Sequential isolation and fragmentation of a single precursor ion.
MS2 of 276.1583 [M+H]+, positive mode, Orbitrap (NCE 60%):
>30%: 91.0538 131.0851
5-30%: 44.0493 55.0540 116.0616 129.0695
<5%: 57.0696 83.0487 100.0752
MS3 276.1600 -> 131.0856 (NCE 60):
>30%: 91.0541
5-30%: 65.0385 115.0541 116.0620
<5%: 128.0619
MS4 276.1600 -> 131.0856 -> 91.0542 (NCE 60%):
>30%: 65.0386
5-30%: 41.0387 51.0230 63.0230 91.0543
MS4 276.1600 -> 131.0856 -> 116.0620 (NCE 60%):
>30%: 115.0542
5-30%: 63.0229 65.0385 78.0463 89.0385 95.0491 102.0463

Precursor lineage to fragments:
C16H22NO3+ -(C6H11NO3)-> C10H11+ -(C3H4)-> C7H7+
C16H22NO3+ -(C6H11NO3)-> C10H11+ -(CH3)-> C9H8+
{"formula": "C16H21NO3", "smiles": "CC(NC(=O)C1CCc2ccccc2C1)C(C)C(=O)O"}
